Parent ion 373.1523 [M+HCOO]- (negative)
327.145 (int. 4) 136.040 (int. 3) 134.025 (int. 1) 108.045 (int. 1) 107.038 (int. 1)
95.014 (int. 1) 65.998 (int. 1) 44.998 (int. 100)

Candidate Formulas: C12H23F3N4OS (-1.1 ppm), C16H28Cl2F2 (+1.5 ppm), C17H20N4O3 (+1.7 ppm), C15H22F2N4S (+2.4 ppm); 21 CHNOPSFCl formulas within 5 ppm
Formula: C17H20N4O3
Fragments: 327.145 C17H19N4O3-, 136.040 C7H6NO2-, 44.998 CHO2-
Groups: urea; benzene ring; pyrazole
Smiles: Cn1nc(CNC(=O)Nc2ccc3c(c2)OCO3)c2c1CCCC2
Instrument: Orbitrap ID-X, MSn scans merged into one pseudo-MS2
Collision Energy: stepped or merged NCE 15/20/40/60
